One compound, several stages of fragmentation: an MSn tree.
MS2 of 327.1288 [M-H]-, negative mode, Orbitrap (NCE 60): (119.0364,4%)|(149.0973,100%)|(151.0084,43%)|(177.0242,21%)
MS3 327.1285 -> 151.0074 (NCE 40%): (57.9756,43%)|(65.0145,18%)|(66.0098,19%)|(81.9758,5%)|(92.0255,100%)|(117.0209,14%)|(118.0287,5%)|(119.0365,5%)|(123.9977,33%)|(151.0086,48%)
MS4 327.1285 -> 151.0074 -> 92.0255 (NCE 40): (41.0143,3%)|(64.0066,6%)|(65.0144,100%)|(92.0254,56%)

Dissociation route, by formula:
C17H19N4OS- -(C12H16O)-> C5H3N4S- -(CHNS)-> C4H2N3-
Question: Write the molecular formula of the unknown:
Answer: C17H20N4OS
Question: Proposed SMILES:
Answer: Cc1ccc(C(C)C)c(OCCSc2ncnc3nc[nH]c23)c1
